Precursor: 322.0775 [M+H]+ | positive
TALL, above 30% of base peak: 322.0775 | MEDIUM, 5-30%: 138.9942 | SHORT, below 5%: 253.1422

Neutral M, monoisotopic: 321.0703
Which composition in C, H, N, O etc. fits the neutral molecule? C15H16ClN3OS
Major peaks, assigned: 138.9942 C7H4ClO+
Inferred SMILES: O=C(Nc1nnc(C2CCCCC2)s1)c1ccc(Cl)cc1
Instrument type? Orbitrap ID-X
CE: NCE 20
